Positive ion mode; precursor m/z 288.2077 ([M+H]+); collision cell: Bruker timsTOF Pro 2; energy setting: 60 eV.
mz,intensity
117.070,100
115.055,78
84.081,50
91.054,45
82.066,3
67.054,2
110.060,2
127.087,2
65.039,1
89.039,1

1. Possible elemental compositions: C14H26FN3O2 (-1.7 ppm), C17H25N3O (+2.3 ppm), C10H22FN9 (+7.7 ppm), C14H29N3OS (-9.4 ppm); 8 CHNOPSFCl formulas within 10 ppm
2. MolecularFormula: C17H25N3O
3. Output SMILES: CN(C)C1CCCN(C(=O)NC2CCc3ccccc32)C1
4. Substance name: N-(2,3-dihydro-1H-inden-1-yl)-3-(dimethylamino)piperidine-1-carboxamide
